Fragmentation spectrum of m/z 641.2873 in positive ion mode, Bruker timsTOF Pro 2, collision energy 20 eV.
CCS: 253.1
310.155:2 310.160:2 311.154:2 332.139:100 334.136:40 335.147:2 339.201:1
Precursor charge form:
[2M+Na]+
Formula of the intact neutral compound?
C17H24ClNO2
What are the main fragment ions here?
332.139 C17H24ClNNaO2+
